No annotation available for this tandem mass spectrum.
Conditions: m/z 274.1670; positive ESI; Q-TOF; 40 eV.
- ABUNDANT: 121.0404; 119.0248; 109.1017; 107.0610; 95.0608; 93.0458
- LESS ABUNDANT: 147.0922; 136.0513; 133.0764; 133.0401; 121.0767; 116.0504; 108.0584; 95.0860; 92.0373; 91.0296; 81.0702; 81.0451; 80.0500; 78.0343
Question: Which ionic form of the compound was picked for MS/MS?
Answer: [M+H]+
Question: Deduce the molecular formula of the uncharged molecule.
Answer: C14H19N5O
Question: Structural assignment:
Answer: CC1(C)CCC(NC(=O)c2ccc3nnnn3c2)CC1
